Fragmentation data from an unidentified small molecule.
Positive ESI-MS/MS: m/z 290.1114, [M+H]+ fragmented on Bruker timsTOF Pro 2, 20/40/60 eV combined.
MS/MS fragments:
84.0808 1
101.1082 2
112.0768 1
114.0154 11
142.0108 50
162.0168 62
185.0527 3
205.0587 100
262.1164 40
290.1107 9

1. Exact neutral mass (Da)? 289.1038
2. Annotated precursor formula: C12H15F3N3O2+
3. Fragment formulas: 262.1164 C11H15F3N3O+; 205.0587 C8H8F3N2O+; 162.0168 C6H3F3NO+
4. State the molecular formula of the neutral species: C12H14F3N3O2
5. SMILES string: CC1(C)C(=O)NCCN1C(=O)c1c[nH]c(C(F)(F)F)c1
